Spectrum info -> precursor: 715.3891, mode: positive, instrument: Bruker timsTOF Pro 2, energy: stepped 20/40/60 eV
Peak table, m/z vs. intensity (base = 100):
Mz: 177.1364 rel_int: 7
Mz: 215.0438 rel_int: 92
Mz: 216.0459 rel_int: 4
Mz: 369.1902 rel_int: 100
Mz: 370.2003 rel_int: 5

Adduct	[2M+Na]+
Formula	C18H26N4O3
Smiles	CCN1CCC2CCC(C1)N2C(=O)Nc1cccc(CC(=O)OC)n1
